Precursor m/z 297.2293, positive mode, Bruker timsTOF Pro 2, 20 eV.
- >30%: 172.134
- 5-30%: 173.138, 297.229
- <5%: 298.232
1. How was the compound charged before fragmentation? [M+H]+
2. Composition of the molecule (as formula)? C15H28N4O2
3. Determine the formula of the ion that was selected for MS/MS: C15H29N4O2+
4. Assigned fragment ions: 172.134 C9H18NO2+
5. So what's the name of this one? 6-(methoxymethyl)-2,2-dimethyl-4-{[1-(2-methylpropyl)-1H-1,2,4-triazol-5-yl]methyl}morpholine
6. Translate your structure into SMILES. O(C)CC1CN(Cc2ncnn2CC(C)C)CC(C)(C)O1
